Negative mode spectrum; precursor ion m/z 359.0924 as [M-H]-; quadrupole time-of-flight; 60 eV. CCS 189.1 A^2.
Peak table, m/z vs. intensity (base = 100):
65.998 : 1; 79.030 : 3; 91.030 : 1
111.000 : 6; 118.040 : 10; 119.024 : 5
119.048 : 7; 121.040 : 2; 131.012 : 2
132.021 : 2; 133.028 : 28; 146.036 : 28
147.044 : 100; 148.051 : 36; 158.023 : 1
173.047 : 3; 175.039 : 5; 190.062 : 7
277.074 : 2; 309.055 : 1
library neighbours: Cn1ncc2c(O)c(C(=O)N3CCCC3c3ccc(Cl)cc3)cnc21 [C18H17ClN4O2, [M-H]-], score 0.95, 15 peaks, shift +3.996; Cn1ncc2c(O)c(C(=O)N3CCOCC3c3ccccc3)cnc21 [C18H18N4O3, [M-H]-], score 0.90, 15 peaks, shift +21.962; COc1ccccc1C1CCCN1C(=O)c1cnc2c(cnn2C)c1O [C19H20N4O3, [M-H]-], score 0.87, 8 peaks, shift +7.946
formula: C17H17ClN4O3
smiles: n1(C)ncc2c(O)c(C(=O)NC(COC)c3ccc(Cl)cc3)cnc21
